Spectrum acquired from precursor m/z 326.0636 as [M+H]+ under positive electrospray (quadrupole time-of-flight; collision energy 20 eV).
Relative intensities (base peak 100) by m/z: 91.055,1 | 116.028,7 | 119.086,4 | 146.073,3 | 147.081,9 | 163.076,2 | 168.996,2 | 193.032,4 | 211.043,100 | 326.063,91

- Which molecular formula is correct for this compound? C13H15N3O3S2
- Write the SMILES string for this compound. n1csc(N(C)S(=O)(=O)c2cccc3c2OC(C)(C)C3)n1
